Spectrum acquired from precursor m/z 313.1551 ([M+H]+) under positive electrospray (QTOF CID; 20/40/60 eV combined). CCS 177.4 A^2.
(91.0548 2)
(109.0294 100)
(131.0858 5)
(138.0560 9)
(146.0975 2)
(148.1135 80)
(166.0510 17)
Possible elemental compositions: C9H22FN6O3P (+1.0 ppm), C18H20N2O3 (+1.4 ppm), C15H24ClF3O (+3.4 ppm); 37 CHNOPSFCl formulas within 10 ppm
Which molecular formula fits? C18H20N2O3
Which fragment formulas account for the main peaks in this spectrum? 166.0510 C8H8NO3+; 148.1135 C10H14N+; 138.0560 C7H8NO2+; 131.0858 C10H11+; 109.0294 C6H5O2+
Neutral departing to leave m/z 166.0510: C10H13N
Are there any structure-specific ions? 91.0548 = benzyl/tropylium
Deduced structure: Cc1occc1C(=O)NCC(=O)N1Cc2ccccc2CC1C
